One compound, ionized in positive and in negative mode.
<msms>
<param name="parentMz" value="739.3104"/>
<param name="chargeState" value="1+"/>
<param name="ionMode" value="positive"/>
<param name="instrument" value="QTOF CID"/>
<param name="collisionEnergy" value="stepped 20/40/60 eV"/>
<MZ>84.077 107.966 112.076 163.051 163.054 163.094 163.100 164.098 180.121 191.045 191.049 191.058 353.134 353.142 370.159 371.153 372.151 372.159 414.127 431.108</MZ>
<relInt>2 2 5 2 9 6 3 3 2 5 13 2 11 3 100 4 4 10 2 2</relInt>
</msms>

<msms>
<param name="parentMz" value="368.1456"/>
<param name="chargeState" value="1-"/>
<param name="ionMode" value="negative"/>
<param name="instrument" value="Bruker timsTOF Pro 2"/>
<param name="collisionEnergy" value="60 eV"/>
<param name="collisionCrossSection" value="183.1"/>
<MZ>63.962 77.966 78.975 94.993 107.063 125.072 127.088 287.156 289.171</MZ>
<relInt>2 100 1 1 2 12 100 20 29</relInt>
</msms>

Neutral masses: 369.1516 from 739.3104 as [2M+H]+; 369.1529 from 368.1456 as [M-H]-.
FORMULA: C17H24FN3O3S
FRAGMENTS: from the [M-H]- precursor, 289.171 C17H22FN2O-; 287.156 C17H20FN2O-; 127.088 C6H11N2O-; 125.072 C6H9N2O-; 77.966 NO2S-
SMILES: NS(=O)(=O)N1CCC(C(=O)NC2CCC(c3ccc(F)cc3)C2)CC1
